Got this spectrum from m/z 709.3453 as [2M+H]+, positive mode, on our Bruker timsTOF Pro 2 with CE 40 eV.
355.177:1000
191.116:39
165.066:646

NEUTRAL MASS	354.1692
FORMULA	C19H22N4O3
PRECURSOR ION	C38H45N8O6+
SMILES	Cc1ccc(N2CCN(C(=O)c3c[nH]nc3C3CCOC3)CC2=O)cc1
